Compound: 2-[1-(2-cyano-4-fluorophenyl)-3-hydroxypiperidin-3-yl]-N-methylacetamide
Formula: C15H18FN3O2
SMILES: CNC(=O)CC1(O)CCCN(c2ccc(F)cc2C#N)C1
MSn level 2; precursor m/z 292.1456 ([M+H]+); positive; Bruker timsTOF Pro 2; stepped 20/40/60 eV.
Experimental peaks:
         n       Mass      Abund
--------------------------------
         1    215.099        100
         2    274.136         43
         3    200.075         25
         4    199.068         18
         5    147.036         11
         6    149.051          7
         7    126.092          6
         8    198.072          5
         9    187.067          4
        10    173.056          4
        11    243.093          4
        12    186.063          4
        13    213.082          3
        14    292.145          3
        15    120.025          3
        16    214.090          3
